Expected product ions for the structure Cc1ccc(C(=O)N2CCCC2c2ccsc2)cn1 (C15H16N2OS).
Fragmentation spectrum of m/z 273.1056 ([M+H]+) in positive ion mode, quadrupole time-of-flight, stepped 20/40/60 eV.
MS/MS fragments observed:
data = {77.039: (2, "C6H5+"), 78.034: (3, "C5H4N+"), 91.055: 2, 92.050: (17, "C6H6N+"), 93.058: (41, "C6H7N+"), 94.065: (21, "C6H8N+"), 97.011: (6, "C5H5S+"), 103.055: 3, 120.045: (18, "C7H6NO+"), 122.060: (58, "C7H8NO+"), 137.042: (6, "C8H9S+"), 137.071: (3, "C7H9N2O+"), 149.071: (4, "C8H9N2O+"), 152.053: (36, "C8H10NS+"), 273.106: (100, "C15H17N2OS+")}
Collision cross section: 161.3
